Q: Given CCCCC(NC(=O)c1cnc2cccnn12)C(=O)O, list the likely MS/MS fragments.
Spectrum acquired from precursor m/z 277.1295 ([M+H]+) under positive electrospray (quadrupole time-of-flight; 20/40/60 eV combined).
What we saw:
(79.030,6)
(93.045,9)
(119.048,5)
(120.056,73)
(146.035,4)
(148.051,4)
(231.124,43)
(277.130,100)
Ion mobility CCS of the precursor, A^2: 170.6
